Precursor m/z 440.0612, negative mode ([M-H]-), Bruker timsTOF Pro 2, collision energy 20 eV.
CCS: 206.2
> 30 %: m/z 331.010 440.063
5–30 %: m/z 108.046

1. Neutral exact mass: 441.0688
2. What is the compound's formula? C21H20BrN3O3
3. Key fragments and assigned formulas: 331.010 C15H12BrN2O2-, 108.046 C6H6NO-
4. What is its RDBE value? 13
5. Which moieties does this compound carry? amide; benzene ring; pyridine; piperidine; aryl bromide
6. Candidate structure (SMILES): Cc1ccc(OC2CCN(C(=O)c3c(O)cnc4c(Br)cccc34)CC2)nc1
7. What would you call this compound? 8-bromo-4-{4-[(5-methylpyridin-2-yl)oxy]piperidine-1-carbonyl}quinolin-3-ol
